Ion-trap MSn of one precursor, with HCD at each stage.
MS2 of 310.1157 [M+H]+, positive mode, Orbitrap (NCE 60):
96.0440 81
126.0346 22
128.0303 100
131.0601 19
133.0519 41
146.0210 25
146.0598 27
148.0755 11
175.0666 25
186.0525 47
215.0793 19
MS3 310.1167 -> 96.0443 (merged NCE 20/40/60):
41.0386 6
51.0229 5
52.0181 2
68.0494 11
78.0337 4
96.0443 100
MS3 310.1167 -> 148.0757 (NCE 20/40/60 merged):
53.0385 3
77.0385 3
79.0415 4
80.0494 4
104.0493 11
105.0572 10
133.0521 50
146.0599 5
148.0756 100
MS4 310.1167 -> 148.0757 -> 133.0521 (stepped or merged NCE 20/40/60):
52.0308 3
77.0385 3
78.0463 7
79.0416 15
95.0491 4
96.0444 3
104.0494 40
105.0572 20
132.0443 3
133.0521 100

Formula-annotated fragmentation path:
C15H15F3N3O+ -(C10H9F3N2)-> C5H6NO+
C15H15F3N3O+ -(C6H5F3N2)-> C9H10NO+ -(CH3)-> C8H7NO+
{"formula": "C15H14F3N3O", "smiles": "C(F)(F)(F)c1cccnc1N1CC(COc2cccnc2)C1"}
